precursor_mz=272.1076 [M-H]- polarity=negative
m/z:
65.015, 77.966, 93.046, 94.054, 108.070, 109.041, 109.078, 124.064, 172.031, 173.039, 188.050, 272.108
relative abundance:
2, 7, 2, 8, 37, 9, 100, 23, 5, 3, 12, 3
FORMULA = C11H19N3O3S
FRAGMENTS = 188.050 C6H10N3O2S-; 109.078 C6H9N2-; 108.070 C6H8N2-
SMILES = O=S(=O)(NCC(O)C1CC1)c1c[nH]c(C(C)C)n1
INSTRUMENT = Bruker timsTOF Pro 2
COLLISION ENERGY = 40 eV
CCS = 159.7
